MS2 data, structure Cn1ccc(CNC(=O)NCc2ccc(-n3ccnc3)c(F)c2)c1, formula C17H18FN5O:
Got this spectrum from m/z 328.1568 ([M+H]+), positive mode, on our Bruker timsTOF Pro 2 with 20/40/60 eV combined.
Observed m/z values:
- 94.0657=11
- 148.0562=10
- 156.0687=3
- 162.0592=2
- 175.0671=4
- 176.0750=38
- 192.0936=4
- 218.0733=100
- 328.1573=50
